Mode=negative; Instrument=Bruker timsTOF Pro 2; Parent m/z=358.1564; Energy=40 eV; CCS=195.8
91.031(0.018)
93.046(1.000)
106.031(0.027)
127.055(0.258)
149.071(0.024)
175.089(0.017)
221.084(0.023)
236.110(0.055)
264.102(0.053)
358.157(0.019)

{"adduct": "[M-H]-", "formula": "C22H21N3O2", "smiles": "O=C(Nc1ccccn1)C1CCCN(C(=O)c2cccc3ccccc23)C1", "name": "1-(naphthalene-1-carbonyl)-N-(pyridin-2-yl)piperidine-3-carboxamide"}
